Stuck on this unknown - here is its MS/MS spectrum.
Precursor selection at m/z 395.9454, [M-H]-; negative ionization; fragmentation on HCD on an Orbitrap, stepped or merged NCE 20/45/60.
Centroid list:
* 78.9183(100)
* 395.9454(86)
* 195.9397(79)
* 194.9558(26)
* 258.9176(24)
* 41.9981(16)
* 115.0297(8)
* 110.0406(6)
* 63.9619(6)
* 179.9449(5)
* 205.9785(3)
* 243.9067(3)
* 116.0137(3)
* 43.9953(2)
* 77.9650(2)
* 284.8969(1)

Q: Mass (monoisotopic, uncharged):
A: 396.9532
Q: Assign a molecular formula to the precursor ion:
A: C14H8BrFN3O3S-
Q: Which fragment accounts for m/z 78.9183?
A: Br-
Q: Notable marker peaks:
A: 78.9183 = bromide, 41.9981 = cyanate
Q: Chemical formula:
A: C14H9BrFN3O3S
Q: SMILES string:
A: N#Cc1cc(Br)cc(S(=O)(=O)NC(=O)Cc2ccc(F)cn2)c1
